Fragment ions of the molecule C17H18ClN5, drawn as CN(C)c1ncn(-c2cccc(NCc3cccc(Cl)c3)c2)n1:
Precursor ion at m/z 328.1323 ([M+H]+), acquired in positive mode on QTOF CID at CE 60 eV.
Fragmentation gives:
# intense, over 30%
125.0156 [C7H6Cl+] / 133.0668
# moderate, 5 to 30%
78.0344 / 79.0423 / 89.0391 [C7H5+] / 92.0499 [C6H6N+] / 104.0501 [C7H6N+] / 105.0450 / 106.0530 / 106.0657 [C7H8N+] / 119.0605 / 148.0913 / 160.0872 / 161.0827 [C8H9N4+] / 176.1059 / 188.0934 [C9H10N5+] / 202.1091 [C10H12N5+] / 203.1168 [C10H13N5+]
Ion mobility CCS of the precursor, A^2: 181.1
